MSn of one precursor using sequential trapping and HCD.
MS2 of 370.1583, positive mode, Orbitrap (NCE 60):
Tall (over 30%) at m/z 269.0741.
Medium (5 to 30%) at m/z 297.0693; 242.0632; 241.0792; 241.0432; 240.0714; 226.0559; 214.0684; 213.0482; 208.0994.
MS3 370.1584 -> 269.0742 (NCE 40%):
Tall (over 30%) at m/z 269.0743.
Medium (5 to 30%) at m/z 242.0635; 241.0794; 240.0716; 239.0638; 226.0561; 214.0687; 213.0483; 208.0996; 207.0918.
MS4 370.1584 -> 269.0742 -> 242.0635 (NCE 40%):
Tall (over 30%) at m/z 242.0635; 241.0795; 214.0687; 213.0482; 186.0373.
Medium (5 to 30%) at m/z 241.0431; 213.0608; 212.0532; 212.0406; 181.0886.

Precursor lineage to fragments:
C20H24N3O2S+ -(C5H11NO)-> C15H13N2OS+ -(CHN)-> C14H12NOS+
Adduct	[M+H]+
Formula	C20H23N3O2S
Smiles	CCN(CC)C(=O)c1sc2nc(-c3ccco3)c3c(c2c1N)CCCC3
